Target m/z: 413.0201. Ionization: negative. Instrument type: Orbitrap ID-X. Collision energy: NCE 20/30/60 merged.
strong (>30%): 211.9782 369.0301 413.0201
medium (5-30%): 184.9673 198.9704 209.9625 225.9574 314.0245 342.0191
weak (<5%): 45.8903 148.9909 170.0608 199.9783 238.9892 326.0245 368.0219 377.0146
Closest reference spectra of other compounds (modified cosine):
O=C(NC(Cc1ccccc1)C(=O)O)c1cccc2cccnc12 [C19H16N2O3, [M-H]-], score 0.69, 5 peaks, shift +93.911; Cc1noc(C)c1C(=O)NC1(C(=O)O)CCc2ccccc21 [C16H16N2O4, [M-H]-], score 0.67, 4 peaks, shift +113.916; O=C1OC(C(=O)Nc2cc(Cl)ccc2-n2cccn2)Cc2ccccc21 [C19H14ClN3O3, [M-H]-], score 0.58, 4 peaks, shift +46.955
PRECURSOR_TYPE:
[M-H]-
Candidate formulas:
C19H20Cl2O2S2 (-1.9 ppm), C14H17ClFO9P (-2.2 ppm), C19H12Cl2N4O3 (-3.1 ppm), C22H13ClF2O2S (-4.6 ppm); 152 CHNOPSFCl formulas within 5 ppm
Predicted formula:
C19H12Cl2N4O3
Class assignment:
Benzofuranones
Candidate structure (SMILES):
Cc1[nH]n(-c2nc3c(Cl)c(Cl)ccc3[nH]2)c(=O)c1C1OC(=O)c2ccccc21
